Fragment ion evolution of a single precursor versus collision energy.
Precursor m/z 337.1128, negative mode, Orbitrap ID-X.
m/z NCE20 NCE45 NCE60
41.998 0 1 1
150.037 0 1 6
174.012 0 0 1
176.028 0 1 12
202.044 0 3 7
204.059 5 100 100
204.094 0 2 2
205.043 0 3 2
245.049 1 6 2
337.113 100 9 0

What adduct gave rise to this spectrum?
[M-H]-
Which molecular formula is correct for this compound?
C18H18N4OS
Suggested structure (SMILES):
Cc1ccccc1C(=O)NNc1ncnc2sc3c(c12)CCCC3
